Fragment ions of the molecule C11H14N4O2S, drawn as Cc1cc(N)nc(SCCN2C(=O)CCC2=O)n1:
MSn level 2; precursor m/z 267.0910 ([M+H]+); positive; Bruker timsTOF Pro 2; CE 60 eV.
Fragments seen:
strong (>30%): 142.0444 [C5H8N3S+] 126.0555 [C6H8NO2+] 125.0174 [C5H5N2S+] 108.0566 [C5H6N3+] 98.0606 [C5H8NO+] 67.0298
medium (5-30%): 168.0587 [C7H10N3S+] 141.0442 126.0158 110.0705 [C5H8N3+] 109.0769 100.0398 [C4H6NO2+] 87.0553 72.0457 [C3H6NO+] 70.0655 [C4H8N+] 66.0350 [C4H4N+]
